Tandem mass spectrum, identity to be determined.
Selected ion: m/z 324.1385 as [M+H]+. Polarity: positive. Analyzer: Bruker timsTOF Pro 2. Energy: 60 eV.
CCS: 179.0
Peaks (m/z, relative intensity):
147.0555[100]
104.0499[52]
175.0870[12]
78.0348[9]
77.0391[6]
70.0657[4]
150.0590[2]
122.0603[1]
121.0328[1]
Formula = C15H21N3O3S
Smiles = CS(=O)(=O)C1CCN(C(=O)Nc2ccc(C3CCC3)cn2)C1
Name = N-(5-cyclobutylpyridin-2-yl)-3-methanesulfonylpyrrolidine-1-carboxamide
